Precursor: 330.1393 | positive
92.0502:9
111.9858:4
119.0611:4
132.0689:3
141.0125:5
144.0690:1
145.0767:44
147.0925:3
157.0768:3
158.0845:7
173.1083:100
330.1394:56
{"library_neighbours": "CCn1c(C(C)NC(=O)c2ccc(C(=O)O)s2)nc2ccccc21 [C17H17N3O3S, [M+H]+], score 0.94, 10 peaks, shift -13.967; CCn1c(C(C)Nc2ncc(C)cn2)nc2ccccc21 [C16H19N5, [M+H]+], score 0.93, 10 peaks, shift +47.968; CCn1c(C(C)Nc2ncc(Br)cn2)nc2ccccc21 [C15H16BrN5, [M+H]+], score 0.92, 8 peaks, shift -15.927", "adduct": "[M+H]+", "neutral_mass": "329.1310", "candidate_formulas": "C16H19N5OS (+3.0 ppm), C11H25FN3O3PS (-5.5 ppm), C16H16FN5O2 (+9.8 ppm); 45 CHNOPSFCl formulas within 10 ppm", "formula": "C16H19N5OS", "fragments": "173.1083 C11H13N2+; 158.0845 C10H10N2+; 145.0767 C9H9N2+; 141.0125 C5H5N2OS+; 119.0611 C7H7N2+", "smiles": "CCn1c(C(C)NC(=O)c2csc(CN)n2)nc2ccccc21", "instrument": "Bruker timsTOF Pro 2", "collision_energy": "stepped 20/40/60 eV", "ccs": "181.8"}
